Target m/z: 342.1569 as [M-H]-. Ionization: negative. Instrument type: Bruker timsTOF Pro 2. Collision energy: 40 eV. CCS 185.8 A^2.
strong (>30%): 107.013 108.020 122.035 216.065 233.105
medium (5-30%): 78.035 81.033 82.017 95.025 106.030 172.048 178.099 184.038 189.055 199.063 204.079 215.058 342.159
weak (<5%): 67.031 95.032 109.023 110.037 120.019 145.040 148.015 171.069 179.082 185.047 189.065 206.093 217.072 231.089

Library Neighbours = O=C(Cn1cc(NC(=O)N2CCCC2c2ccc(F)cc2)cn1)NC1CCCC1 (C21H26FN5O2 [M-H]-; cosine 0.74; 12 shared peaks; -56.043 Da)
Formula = C17H21N5O3
Precursor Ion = C17H20N5O3-
Smiles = COc1ncccc1C(=O)Nc1cnn(CC(=O)NC2CCCC2)c1
